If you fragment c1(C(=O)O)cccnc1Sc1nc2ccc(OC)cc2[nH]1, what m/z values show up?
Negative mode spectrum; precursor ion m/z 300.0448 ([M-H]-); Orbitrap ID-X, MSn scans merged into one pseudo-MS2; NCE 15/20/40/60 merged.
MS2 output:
```text
	256.0545  81 C13H10N3OS-
	241.0313  85
	240.0236  17 C12H6N3OS-
	208.0516  31
	207.0438  3
	162.9970  100 C7H3N2OS-
	119.0252  16
	77.0145  3
	65.9985  10
	57.9756  36
```
